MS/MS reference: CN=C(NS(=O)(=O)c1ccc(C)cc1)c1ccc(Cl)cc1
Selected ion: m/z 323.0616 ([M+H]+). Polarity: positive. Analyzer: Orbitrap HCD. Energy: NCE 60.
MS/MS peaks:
65.0383 0.09
91.0539 1.00
109.0645 0.36
119.0601 0.58
152.0260 0.07
